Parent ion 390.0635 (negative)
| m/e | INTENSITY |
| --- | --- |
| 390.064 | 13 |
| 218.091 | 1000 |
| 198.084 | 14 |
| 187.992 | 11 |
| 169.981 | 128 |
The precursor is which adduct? [M-H]-. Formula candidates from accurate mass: C16H14ClF4N3O2 (-0.7 ppm), C13H17N3O9S (+5.7 ppm), C14H22Cl2F2NO3P (+6.5 ppm), C12H18ClF3N3O4P (+8.2 ppm); 174 CHNOPSFCl formulas within 10 ppm. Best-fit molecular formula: C16H14ClF4N3O2. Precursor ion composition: C16H13ClF4N3O2-. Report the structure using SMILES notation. O=C(c1cc(F)cc(Cl)c1O)N1CCCC(c2ncc(C(F)(F)F)[nH]2)C1. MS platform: Bruker timsTOF Pro 2. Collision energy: 40 eV. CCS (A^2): 180.5.
